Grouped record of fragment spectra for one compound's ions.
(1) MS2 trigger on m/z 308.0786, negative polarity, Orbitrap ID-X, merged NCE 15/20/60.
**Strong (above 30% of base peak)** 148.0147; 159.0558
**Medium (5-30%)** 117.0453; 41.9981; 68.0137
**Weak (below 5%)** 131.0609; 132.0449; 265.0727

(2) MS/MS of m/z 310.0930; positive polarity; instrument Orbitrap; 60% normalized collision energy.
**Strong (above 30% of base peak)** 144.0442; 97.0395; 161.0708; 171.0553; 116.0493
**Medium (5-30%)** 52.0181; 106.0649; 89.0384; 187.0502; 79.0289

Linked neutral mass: 309.0859 from 308.0786 as [M-H]-; 309.0857 from 310.0930 as [M+H]+
Neutral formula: C15H11N5O3. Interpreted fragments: from the [M-H]- precursor, 159.0558 C9H7N2O-, 148.0147 C6H2N3O2-, 68.0137 C3H2NO-, 41.9981 CNO-. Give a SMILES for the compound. NC(=O)c1nccnc1C(=O)Nc1cccc(-c2ncco2)c1.
